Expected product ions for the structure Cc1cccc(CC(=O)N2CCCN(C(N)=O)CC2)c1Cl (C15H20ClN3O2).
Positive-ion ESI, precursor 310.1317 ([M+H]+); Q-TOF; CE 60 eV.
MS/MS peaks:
(139.0313,1000)[C8H8Cl+] (103.0547,390)[C8H7+] (77.0394,202)[C6H5+] (101.1080,161)[C5H13N2+] (99.0559,77)[C4H7N2O+] (99.0923,42)[C5H11N2+] (84.0814,38)[C5H10N+] (98.0841,26)[C5H10N2+] (127.0869,25)[C6H11N2O+] (102.0469,23)[C8H6+].
Ion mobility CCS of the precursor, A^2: 167.1
